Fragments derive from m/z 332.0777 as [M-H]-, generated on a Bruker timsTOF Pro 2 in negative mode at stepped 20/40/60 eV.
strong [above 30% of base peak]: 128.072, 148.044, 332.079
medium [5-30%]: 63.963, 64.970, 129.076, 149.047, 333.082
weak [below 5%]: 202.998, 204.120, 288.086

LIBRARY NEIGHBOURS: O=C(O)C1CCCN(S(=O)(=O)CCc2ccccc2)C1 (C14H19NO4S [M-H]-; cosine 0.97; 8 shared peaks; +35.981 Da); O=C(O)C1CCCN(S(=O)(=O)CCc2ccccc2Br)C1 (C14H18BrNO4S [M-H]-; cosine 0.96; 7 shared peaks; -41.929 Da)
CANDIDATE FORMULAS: C14H17F2NO4S (+1.0 ppm), C13H16FNO8 (-3.1 ppm), C10H16N5O6P (+3.5 ppm), C12H23Cl2FNO2P (+6.7 ppm); 73 CHNOPSFCl formulas within 10 ppm
FORMULA: C14H17F2NO4S
FRAGMENTS: 148.044 C5H10NO2S-, 128.072 C6H10NO2-, 63.963 O2S-
SMILES: O=C(O)C1CCCN(S(=O)(=O)CCc2c(F)cccc2F)C1
